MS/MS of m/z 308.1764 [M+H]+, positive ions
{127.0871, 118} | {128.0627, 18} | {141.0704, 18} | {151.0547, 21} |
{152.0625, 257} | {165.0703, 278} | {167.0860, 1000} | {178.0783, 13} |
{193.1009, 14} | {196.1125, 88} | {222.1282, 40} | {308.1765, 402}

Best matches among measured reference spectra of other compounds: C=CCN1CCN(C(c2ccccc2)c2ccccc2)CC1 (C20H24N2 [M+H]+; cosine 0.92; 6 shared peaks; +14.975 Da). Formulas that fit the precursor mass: C11H23ClFN7 (+1.2 ppm), C19H21N3O (+2.2 ppm), C11H22F5N3O (+2.7 ppm), C9H22FN9S (-3.8 ppm), C16H25N3OS (-8.8 ppm); 17 CHNOPSFCl formulas within 10 ppm. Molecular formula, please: C19H21N3O. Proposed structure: c1(CN2CC(N3CCNC3=O)C2)cccc(-c2ccccc2)c1. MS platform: Bruker timsTOF Pro 2. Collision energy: 20/40/60 eV combined. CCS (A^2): 181.1.
